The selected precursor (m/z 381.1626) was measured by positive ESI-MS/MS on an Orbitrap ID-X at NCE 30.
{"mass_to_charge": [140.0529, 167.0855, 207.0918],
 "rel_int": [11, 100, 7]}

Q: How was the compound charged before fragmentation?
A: [M+H]+
Q: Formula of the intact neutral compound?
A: C22H24N2O2S
Q: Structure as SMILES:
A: c1ccc(C(NC(=O)NCC(OC)c2ccc(C)s2)c2ccccc2)cc1
